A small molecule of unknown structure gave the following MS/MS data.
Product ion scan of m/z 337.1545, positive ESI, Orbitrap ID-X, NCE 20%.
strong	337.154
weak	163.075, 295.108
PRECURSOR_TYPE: [M+H]+. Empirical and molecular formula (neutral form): C20H20N2O3. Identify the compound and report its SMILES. CC(C)Oc1ccc(C(=O)NCc2cncc(-c3ccoc3)c2)cc1.
